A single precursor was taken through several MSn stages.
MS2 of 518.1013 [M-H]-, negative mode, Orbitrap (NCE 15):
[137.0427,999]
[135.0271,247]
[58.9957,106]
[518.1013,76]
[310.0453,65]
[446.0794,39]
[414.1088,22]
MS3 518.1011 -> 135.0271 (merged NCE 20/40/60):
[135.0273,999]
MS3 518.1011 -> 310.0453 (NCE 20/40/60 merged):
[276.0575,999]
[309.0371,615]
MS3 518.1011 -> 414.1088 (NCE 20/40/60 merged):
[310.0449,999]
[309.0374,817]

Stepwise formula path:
C29H25ClNO2S2- -(C21H18ClNO2S)-> C8H7S-
C29H25ClNO2S2- -(C11H12O2S)-> C18H13ClNS-
C29H25ClNO2S2- -(C3H4O2S)-> C26H21ClNS-
{"formula": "C29H26ClNO2S2", "smiles": "O=C(O)CCSC(SCCc1ccccc1)c1ccc(C=Cc2ccnc3cc(Cl)ccc23)cc1"}
